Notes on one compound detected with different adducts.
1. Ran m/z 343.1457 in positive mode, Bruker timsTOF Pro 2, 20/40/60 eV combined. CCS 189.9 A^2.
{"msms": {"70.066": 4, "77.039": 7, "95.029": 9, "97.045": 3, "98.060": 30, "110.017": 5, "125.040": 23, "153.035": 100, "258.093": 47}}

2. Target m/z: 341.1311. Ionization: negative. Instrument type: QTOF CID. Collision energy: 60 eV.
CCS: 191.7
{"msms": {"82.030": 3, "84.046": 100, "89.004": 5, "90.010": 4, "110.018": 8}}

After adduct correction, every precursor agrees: 342.1384 from 343.1457 as [M+H]+, 342.1384 from 341.1311 as [M-H]-.
Provide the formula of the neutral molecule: C19H19FN2O3
What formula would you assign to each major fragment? from the [M-H]- precursor, 110.018 C6H3FO-; 90.010 C6H2O-; 84.046 C4H6NO-; 82.030 C4H4NO-
Structure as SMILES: c1(OC)cc(C(=O)Nc2ccc(CN3CCCC3=O)cc2)ccc1F
